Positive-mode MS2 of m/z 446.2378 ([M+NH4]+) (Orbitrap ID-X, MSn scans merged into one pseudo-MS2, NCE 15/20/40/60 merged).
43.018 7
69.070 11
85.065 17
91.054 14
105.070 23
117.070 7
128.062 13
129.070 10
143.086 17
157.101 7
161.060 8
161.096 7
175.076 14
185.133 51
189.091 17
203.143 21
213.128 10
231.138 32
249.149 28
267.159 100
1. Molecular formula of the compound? C21H32O9
2. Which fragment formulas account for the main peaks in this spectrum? 267.159 C15H23O4+, 249.149 C15H21O3+, 231.138 C15H19O2+, 203.143 C14H19O+, 185.133 C14H17+, 143.086 C11H11+, 105.070 C8H9+, 85.065 C5H9O+
3. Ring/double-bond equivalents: 6
4. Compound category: Prenol lipids / Terpene lactones
5. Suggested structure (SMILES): C=C1C(=O)OC2CC(C)=C(C(C)CCCOC3OC(CO)C(O)C(O)C3O)C(O)C12
